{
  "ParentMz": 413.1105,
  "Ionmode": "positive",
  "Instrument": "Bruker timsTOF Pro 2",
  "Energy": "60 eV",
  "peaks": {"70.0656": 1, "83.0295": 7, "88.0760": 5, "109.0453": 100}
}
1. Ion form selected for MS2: [M+H]+
2. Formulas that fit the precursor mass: C14H17ClF4N6O2 (-1.3 ppm), C19H22ClFN2O3S (+2.1 ppm), C13H18F6N2O6 (-8.9 ppm); 243 CHNOPSFCl formulas within 10 ppm
3. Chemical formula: C19H22ClFN2O3S
4. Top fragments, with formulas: 109.0453 C7H6F+; 88.0760 C4H10NO+
5. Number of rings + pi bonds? 9
6. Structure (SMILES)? O=S(=O)(Cc1ccc(F)cc1)NCC(c1ccccc1Cl)N1CCOCC1
7. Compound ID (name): N-[2-(2-chlorophenyl)-2-(morpholin-4-yl)ethyl]-1-(4-fluorophenyl)methanesulfonamide
